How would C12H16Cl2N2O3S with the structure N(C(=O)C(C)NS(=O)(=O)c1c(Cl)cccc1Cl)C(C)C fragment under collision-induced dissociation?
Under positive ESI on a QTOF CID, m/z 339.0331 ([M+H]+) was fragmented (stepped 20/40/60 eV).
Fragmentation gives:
**TALL, above 30% of base peak** 144.961	251.965 [C8H8Cl2NO2S+]	208.923 [C6H3Cl2O2S+]	108.985	160.956
**MEDIUM, 5-30%** 339.033 [C12H17Cl2N2O3S+]	132.961	172.968	193.065 [C6H13N2O3S+]	151.018	124.007
Ion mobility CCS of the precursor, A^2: 169.9
